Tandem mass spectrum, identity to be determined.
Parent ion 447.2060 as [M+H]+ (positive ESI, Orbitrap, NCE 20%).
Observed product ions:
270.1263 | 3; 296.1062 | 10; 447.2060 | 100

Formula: C22H30N4O4S
Smiles: Cc1ccccc1OCCNC(=O)Nc1cccc(S(=O)(=O)N2CCCN(C)CC2)c1
